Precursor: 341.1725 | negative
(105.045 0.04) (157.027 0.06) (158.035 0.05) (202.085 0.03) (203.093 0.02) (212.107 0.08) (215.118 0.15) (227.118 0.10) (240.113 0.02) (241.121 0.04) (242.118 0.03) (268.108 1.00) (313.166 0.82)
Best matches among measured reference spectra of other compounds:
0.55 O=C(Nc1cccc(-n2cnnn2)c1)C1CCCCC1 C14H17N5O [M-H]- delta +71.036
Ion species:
[M-H]-
Which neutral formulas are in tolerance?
C12H23ClN10 (+0.6 ppm), C13H27FN2O7 (-1.3 ppm), C17H22N6O2 (-1.9 ppm), C12H22F4N6O (+1.9 ppm), C16H26N2O6 (+2.0 ppm); 24 CHNOPSFCl formulas within 5 ppm
From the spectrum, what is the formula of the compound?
C17H22N6O2
Assign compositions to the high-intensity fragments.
241.121 C12H13N6-; 158.035 C8H4N3O-
Rings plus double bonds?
10
Can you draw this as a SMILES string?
CN(C)C(=O)c1nnn(-c2ccc(NC(=O)CC3CCCC3)cc2)n1
MS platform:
Orbitrap ID-X
Collision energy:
NCE 30%
